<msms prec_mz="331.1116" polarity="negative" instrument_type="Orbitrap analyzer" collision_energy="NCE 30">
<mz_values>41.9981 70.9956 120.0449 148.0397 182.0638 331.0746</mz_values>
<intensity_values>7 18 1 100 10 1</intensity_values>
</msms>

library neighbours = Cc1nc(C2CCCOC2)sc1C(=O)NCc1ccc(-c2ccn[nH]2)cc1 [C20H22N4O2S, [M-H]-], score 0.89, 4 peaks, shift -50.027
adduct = [M-H]-
candidate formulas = C16H22ClFO4 (-0.6 ppm), C17H20N2O3S (-1.8 ppm), C10H20N8OS2 (-3.8 ppm), C12H23F3N2OS2 (-4.6 ppm); 39 CHNOPSFCl formulas within 5 ppm
formula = C17H20N2O3S
diagnostic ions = 41.9981 = cyanate
smiles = Cc1nc(C2CCCOC2)sc1C(=O)NCc1cccc(O)c1
name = N-[(3-hydroxyphenyl)methyl]-4-methyl-2-(oxan-3-yl)-1,3-thiazole-5-carboxamide
